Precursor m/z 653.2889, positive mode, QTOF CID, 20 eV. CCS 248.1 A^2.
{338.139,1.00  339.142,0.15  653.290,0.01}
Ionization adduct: [2M+Na]+
Which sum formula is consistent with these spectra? C16H18FN5O
